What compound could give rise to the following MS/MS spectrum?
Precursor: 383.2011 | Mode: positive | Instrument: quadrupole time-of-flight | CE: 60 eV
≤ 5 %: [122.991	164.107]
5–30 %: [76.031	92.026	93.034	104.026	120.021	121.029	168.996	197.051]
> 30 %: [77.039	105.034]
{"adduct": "[M+H]+", "neutral_mass": "382.1926", "precursor_ion": "C19H31N2O4S+", "fragments": "168.996 C7H5O3S+, 121.029 C7H5O2+, 105.034 C7H5O+, 93.034 C6H5O+, 77.039 C6H5+", "diagnostic_ions": "105.034 = benzoyl, 77.039 = phenyl", "formula": "C19H30N2O4S", "rdbe": "6", "groups": "amide; sulfonamide; benzene ring; piperidine", "smiles": "CCOCC1CCCN(C(=O)c2cccc(S(=O)(=O)N(CC)CC)c2)C1"}
